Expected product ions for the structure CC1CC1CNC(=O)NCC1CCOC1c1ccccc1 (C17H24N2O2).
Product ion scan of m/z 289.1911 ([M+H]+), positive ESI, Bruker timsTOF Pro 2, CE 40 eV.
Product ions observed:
91.055	13
115.055	17
117.071	10
127.055	12
128.063	100
131.087	9
141.071	7
143.086	50
